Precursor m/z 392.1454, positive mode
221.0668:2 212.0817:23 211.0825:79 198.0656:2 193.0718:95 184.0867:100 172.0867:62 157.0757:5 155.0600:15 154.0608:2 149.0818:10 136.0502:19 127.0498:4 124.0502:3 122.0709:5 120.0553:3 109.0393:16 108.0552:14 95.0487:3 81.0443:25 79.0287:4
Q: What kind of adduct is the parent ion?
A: [M+H]+
Q: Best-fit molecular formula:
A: C19H17N7O3
Q: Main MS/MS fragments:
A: 212.0817 C12H10N3O+, 193.0718 C8H9N4O2+, 184.0867 C11H10N3+, 172.0867 C10H10N3+, 81.0443 C4H5N2+
Q: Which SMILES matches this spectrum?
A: Cn1c(=O)c2c(ncn2CC(=O)Nc2ccc(-c3ccccc3)nn2)n(C)c1=O
Q: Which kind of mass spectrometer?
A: Orbitrap ID-X
Q: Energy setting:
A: 60% (normalized)
